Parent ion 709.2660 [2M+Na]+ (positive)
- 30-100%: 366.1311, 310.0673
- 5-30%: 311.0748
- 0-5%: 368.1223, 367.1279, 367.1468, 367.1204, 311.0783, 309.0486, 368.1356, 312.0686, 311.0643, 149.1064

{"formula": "C15H25N3O2S2", "name": "1-[1-(2-cyclopropyl-1,3-thiazol-4-yl)ethyl]-3-[2-(2-methylpropane-2-sulfinyl)ethyl]urea", "smiles": "CC(NC(=O)NCCS(=O)C(C)(C)C)c1csc(C2CC2)n1", "instrument": "Bruker timsTOF Pro 2", "collision_energy": "40 eV", "ccs": "263.0"}
